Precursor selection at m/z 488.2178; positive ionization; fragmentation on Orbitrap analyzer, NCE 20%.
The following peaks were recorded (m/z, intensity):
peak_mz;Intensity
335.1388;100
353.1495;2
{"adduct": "[M+H]+", "neutral_mass": "487.2107", "formula": "C28H29N3O5", "precursor_ion": "C28H30N3O5+", "smiles": "COC(=O)c1[nH]c(C)c(C(O)=C2C(=O)C(=O)N(Cc3cccnc3)C2c2ccc(C(C)C)cc2)c1C"}
